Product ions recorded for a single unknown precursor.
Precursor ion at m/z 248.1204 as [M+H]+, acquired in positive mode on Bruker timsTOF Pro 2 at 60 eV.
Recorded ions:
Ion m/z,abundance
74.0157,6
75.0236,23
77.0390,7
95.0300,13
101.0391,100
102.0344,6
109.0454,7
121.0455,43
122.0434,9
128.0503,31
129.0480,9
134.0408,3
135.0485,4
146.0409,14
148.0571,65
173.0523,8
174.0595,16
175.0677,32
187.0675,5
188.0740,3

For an [M+H]+ ion, the uncharged species has mass 248.1204 - 1.0073 = 247.1131 Da.
10 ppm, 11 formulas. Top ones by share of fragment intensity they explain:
C10H15F2N3O2 -0.4 ppm, 11%
C15H18ClN +1.4 ppm, 43%
C13H14FN3O +4.2 ppm, 95%
C13H17N3S -4.8 ppm, 43%
C16H13N3 +8.8 ppm, 43%
Annotation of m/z 148.0571 as C9H7FN+ requires C13H14FN3O; C16H13N3 cannot supply it.
Formula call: C13H14FN3O | +4.2 ppm | RDBE 8
Annotated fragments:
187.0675 C11H8FN2+, loss of C2H7NO
175.0677 C10H8FN2+, loss of C3H7NO
174.0595 C10H7FN2+, loss of C3H8NO
173.0523 C10H6FN2+, loss of C3H9NO
148.0571 C9H7FN+, loss of C4H8N2O
146.0409 C9H5FN+, loss of C4H10N2O
109.0454 C7H6F+, loss of C6H9N3O; fluorobenzyl
95.0300 C6H4F+, loss of C7H11N3O
77.0390 C6H5+, loss of C7H10FN3O; phenyl
Candidate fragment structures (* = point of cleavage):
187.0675 *Cc1cc(F)ccc1-n1ccnc1C
175.0677 *c1cc(F)ccc1-n1ccnc1C
174.0595 *c1cc(F)ccc1-n1ccnc1C
173.0523 *c1cc(F)ccc1-n1ccnc1C
The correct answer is N-{[5-fluoro-2-(2-methyl-1H-imidazol-1-yl)phenyl]methyl}acetamide, C13H14FN3O, SMILES CC(=O)NCc1cc(F)ccc1-n1ccnc1C.
